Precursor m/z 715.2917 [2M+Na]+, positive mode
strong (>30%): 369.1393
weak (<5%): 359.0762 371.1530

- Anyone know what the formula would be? C16H21F3N2O3
- Degrees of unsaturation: 6
- Instrument: Bruker timsTOF Pro 2
- Which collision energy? 40 eV
- CCS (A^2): 249.8
